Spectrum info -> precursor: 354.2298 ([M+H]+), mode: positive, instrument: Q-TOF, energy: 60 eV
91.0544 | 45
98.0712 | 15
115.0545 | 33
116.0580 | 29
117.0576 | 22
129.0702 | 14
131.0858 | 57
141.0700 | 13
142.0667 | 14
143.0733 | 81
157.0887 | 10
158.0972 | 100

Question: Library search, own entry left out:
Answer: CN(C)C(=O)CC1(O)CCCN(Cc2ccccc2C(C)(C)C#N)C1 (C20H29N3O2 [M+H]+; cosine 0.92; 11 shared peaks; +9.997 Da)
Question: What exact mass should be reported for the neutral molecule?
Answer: 353.2216
Question: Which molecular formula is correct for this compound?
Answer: C20H27N5O
Question: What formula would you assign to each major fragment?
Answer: 158.0972 C11H12N+, 143.0733 C10H9N+, 131.0858 C10H11+, 115.0545 C9H7+, 91.0544 C7H7+
Question: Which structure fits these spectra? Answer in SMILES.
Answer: Cn1cnnc1CC1(O)CCCN(Cc2ccccc2C(C)(C)C#N)C1
